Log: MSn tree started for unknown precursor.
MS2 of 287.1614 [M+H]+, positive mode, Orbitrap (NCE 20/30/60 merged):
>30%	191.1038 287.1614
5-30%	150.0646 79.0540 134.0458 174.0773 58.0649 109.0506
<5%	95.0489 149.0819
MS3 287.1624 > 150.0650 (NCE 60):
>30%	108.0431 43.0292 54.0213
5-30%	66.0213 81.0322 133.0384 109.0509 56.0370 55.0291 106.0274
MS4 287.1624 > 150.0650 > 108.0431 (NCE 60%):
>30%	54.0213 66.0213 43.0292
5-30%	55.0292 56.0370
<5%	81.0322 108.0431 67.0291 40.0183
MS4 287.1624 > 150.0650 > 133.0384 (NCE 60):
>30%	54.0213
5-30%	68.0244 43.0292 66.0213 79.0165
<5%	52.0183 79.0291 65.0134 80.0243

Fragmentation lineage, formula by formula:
C14H19N6O+ -(C9H13O)-> C5H6N6+ -(CH2N2)-> C4H4N4+
C14H19N6O+ -(C9H13O)-> C5H6N6+ -(H3N)-> C5H3N5+
FORMULA: C14H18N6O
CLASS: Cyclopentyl nucleosides
SMILES: Nc1nc(NC2CC2)c2ncn(C3C=CC(CO)C3)c2n1
NAME: abacavir
